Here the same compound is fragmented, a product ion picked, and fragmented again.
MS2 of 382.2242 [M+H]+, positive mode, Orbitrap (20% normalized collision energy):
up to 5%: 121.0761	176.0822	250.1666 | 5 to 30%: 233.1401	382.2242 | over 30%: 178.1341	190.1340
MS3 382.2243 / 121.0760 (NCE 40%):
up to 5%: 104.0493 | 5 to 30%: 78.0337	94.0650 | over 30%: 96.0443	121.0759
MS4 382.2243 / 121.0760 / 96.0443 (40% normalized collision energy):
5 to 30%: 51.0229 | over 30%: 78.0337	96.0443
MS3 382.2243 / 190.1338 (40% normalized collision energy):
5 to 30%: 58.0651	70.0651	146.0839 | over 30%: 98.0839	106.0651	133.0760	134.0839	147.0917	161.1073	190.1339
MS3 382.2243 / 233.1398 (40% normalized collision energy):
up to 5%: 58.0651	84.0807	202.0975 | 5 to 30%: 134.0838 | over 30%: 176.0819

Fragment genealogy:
C21H28N5O2+, minus C14H19N3O2 gives C7H9N2+
C21H28N5O2+, minus C10H12N2O2 gives C11H16N3+
C21H28N5O2+, minus C9H11NO gives C12H17N4O+
Molecular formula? C21H27N5O2. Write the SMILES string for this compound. CN1CCN(c2ccc(CNC(=O)NC3c4ccccc4CC3O)cn2)CC1.
